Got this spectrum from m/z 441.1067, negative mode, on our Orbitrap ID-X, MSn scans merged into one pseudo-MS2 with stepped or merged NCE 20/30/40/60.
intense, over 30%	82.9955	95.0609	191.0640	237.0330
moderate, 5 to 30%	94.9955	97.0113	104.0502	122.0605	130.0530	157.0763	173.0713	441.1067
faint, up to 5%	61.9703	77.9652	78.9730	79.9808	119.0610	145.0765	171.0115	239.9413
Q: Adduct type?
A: [M-H]-
Q: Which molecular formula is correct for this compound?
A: C21H22N4O3S2
Q: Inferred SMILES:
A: Cc1cc(C)n(C(CNS(=O)(=O)c2ccc(-c3coc(C)n3)cc2)c2cccs2)n1
